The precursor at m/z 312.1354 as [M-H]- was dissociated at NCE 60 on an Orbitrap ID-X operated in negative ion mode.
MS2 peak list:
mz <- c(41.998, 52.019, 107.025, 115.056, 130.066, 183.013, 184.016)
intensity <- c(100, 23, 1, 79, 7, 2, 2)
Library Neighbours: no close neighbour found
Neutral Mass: 313.1426
Candidate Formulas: C17H19N3O3 (+0.1 ppm), C8H21FN7O3P (-0.2 ppm), C13H23F3NO2P (+2.6 ppm), C14H20FN3O4 (-3.5 ppm), C12H19F4N3O2 (+4.3 ppm); 16 CHNOPSFCl formulas within 5 ppm
Formula: C17H19N3O3
Precursor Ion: C17H18N3O3-
Fragments: 130.066 C9H8N-; 115.056 C9H7-; 52.019 C3H2N-; 41.998 CNO-
Smiles: CCn1ccc(CC(=O)NC2CC(C(=O)O)c3ccccc32)n1
